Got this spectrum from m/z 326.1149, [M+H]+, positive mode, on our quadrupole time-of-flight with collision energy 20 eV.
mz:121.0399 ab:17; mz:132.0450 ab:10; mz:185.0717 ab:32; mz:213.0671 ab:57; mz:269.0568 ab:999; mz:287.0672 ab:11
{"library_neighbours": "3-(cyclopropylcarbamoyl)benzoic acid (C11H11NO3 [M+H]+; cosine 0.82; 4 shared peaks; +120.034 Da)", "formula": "C17H15N3O4", "smiles": "O=C(NC1CC1)c1cccc(OCc2nc(-c3ccoc3)no2)c1", "name": "N-cyclopropyl-3-{[3-(furan-3-yl)-1,2,4-oxadiazol-5-yl]methoxy}benzamide"}
